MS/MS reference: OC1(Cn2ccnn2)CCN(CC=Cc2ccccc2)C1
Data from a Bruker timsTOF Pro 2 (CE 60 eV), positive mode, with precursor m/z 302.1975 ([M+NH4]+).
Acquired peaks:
pic 78.034 / 54
pic 81.060 / 66
pic 94.066 / 999
pic 95.062 / 192
pic 110.070 / 38
pic 112.052 / 166
pic 135.056 / 514
Ion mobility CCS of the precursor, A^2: 143.8
